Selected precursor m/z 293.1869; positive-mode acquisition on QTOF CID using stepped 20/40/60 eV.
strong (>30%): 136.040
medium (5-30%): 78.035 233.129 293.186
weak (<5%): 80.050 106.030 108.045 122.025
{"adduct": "[M+H]+", "neutral_mass": "292.1787", "precursor_ion": "C16H25N2O3+", "fragments": "233.129 C13H17N2O2+, 136.040 C7H6NO2+, 108.045 C6H6NO+, 80.050 C5H6N+, 78.035 C5H4N+", "formula": "C16H24N2O3", "rdbe": "6", "groups": "amide; methoxy; pyridine", "smiles": "CCCOC1CCCN(C(=O)c2cccnc2OC)CC1"}
